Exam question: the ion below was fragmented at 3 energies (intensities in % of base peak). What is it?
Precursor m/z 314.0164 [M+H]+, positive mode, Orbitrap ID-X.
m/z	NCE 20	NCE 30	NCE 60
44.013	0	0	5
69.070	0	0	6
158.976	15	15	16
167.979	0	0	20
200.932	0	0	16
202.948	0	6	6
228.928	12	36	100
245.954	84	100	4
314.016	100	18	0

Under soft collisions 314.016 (C14H14Cl2NOS+) leads; under hard collisions 228.928 (C9H3Cl2OS+) leads.
Annotate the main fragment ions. 245.954 C9H6Cl2NOS+; 228.928 C9H3Cl2OS+; 200.932 C8H3Cl2S+; 167.979 C8H5ClS+. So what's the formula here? C14H13Cl2NOS. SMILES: O=C(NC1CCCC1)c1sc2cc(Cl)ccc2c1Cl. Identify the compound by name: 3,6-dichloro-N-cyclopentyl-1-benzothiophene-2-carboxamide.
